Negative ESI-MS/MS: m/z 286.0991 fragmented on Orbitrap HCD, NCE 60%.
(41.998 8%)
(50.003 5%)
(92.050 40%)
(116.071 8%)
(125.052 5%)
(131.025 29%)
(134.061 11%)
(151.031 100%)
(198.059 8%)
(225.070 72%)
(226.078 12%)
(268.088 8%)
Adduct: [M-H]-
Neutral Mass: 287.1070
Candidate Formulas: C18H13N3O (+1.8 ppm), C15H14FN3O2 (-2.2 ppm), C9H22ClN3O3S (-2.3 ppm), C8H11F2N9O (+3.2 ppm); 17 CHNOPSFCl formulas within 5 ppm
Formula: C15H14FN3O2
Diagnostic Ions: 41.998 = cyanate
Smiles: CC(=O)Nc1ccc(C(=O)Nc2ccc(F)cc2N)cc1
